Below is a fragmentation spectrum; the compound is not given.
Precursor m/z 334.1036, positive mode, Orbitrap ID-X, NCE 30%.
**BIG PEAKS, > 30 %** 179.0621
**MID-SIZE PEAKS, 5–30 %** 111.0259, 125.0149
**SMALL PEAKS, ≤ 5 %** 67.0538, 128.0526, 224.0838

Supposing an [M+H]+ ion, M works out to 334.1036 - 1.0073 = 333.0963 Da.
37 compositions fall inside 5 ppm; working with C18H20ClNOS (+2.7 ppm; RDBE 9).
Main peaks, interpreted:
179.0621 C11H12Cl+, loss of C7H9NOS
125.0149 C7H6Cl+, loss of C11H15NOS; chlorobenzyl
111.0259 C6H7S+, loss of C12H14ClNO
Substructure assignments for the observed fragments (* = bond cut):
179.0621 *C1(c2ccc(Cl)cc2)CCCC1
111.0259 *CCc1ccsc1
Structure: O=C(NCCc1ccsc1)C1(c2ccc(Cl)cc2)CCCC1 (C18H20ClNOS).
